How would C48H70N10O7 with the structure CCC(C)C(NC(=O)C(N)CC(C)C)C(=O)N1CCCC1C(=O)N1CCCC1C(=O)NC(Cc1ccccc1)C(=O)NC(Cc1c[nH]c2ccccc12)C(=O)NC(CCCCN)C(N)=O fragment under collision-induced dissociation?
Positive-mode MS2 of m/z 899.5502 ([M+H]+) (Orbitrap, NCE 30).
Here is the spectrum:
<peak mz="70.0645" i="38"/>
<peak mz="120.0800" i="30"/>
<peak mz="126.0542" i="14"/>
<peak mz="129.1014" i="18"/>
<peak mz="195.1119" i="13"/>
<peak mz="199.1798" i="14"/>
<peak mz="227.1748" i="29"/>
<peak mz="245.1280" i="23"/>
<peak mz="298.1553" i="12"/>
<peak mz="315.1811" i="27"/>
<peak mz="332.2077" i="16"/>
<peak mz="334.1544" i="9"/>
<peak mz="342.1805" i="82"/>
<peak mz="359.2073" i="10"/>
<peak mz="431.2086" i="16"/>
<peak mz="500.2648" i="18"/>
<peak mz="528.2603" i="30"/>
<peak mz="576.3307" i="10"/>
<peak mz="656.3550" i="42"/>
<peak mz="673.3810" i="100"/>
